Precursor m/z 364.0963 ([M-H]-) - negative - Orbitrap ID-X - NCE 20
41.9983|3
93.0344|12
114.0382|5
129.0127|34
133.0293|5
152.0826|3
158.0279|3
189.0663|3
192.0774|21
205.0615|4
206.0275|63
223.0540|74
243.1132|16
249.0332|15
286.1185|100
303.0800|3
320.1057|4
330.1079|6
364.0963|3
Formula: C16H19N3O5S
Fragments: 330.1079 C16H16N3O5-; 286.1185 C15H16N3O3-; 249.0332 C11H9N2O3S-; 223.0540 C10H11N2O2S-; 206.0275 C10H8NO2S-; 192.0774 C9H10N3O2-; 129.0127 C4H5N2OS-; 93.0344 C6H5O-
Neutral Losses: H2S (hydrogen sulfide) to 330.1079
Class: Organoheterocyclic compounds > Lactams > Beta lactams
Np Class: Amino acids and Peptides > β-lactams
Groups: carboxylic acid; amide; lactam; phenol; primary amine; thioether; benzene ring
Smiles: CC1(C)SC2C(NC(=O)C(N)c3ccc(O)cc3)C(=O)N2C1C(=O)O
Name: amoxicillin
Reported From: Podophyllum peltatum, Arundo donax
